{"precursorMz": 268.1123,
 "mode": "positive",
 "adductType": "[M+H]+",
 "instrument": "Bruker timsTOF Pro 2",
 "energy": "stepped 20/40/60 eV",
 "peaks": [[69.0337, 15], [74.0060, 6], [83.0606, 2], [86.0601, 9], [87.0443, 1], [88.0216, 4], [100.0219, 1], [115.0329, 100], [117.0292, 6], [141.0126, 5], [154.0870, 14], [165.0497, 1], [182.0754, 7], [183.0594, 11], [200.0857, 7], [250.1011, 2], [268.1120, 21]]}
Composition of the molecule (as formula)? C12H17N3O2S. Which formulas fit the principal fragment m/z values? 183.0594 C8H11N2OS+; 154.0870 C8H12NO2+; 115.0329 C4H7N2S+; 86.0601 C4H8NO+; 69.0337 C4H5O+. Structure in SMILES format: Cc1cc(NC(=O)CCCNC(=O)C2CC2)sn1.
